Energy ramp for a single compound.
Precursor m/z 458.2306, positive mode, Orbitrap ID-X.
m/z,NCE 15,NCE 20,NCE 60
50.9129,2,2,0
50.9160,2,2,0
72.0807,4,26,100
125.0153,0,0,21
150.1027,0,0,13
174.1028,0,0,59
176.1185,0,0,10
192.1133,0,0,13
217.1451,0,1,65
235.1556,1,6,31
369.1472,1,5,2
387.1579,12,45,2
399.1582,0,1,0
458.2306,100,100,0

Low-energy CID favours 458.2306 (C24H33ClN5O2+), whereas high-energy CID favours 72.0807 (C4H10N+).
Q: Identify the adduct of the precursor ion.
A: [M+H]+
Q: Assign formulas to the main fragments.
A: 387.1579 C20H24ClN4O2+; 235.1556 C12H19N4O+; 217.1451 C12H17N4+; 192.1133 C10H14N3O+; 176.1185 C10H14N3+; 174.1028 C10H12N3+; 150.1027 C8H12N3+; 125.0153 C7H6Cl+
Q: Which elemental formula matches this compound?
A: C24H32ClN5O2
Q: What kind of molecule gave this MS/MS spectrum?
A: Organoheterocyclic compounds > Diazinanes > Piperazines
Q: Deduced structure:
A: C(=O)(C(CNC(C)C)c1ccc(Cl)cc1)N1CCN(c2ncnc3c2C(C)CC3O)CC1
Q: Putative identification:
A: Ipatasertib
